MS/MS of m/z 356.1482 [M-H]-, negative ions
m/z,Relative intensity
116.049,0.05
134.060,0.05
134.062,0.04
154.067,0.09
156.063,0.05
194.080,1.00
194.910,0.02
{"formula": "C18H22F3NO3", "fragments": "194.080 C8H11F3NO-; 154.067 C8H9FNO-; 134.060 C8H8NO-", "smiles": "CC(CNC(=O)C1CCCC(C(F)(F)F)C1)(C(=O)O)c1ccccc1", "name": "2-methyl-2-phenyl-3-{[3-(trifluoromethyl)cyclohexyl]formamido}propanoic acid", "instrument": "Bruker timsTOF Pro 2", "collision_energy": "60 eV", "ccs": "182.7"}
